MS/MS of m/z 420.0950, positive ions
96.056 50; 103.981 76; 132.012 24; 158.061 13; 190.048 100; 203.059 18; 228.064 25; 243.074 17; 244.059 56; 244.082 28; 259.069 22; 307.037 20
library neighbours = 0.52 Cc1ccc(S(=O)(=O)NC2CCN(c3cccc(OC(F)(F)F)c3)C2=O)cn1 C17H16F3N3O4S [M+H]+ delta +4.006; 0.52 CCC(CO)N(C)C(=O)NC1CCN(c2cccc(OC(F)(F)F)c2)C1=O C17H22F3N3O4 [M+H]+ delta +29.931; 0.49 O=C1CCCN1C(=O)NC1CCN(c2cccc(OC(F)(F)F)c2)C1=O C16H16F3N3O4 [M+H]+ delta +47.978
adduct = [M+H]+
candidate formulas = C15H16F3N5O4S (+0.5 ppm), C19H22N3O2PS2 (-3.3 ppm), C21H20ClFNO3P (+5.7 ppm); 234 CHNOPSFCl formulas within 10 ppm
formula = C15H16F3N5O4S
smiles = CCn1nncc1S(=O)(=O)NC1CCN(c2cccc(OC(F)(F)F)c2)C1=O
instrument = Bruker timsTOF Pro 2
collision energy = 40 eV
ccs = 260.5
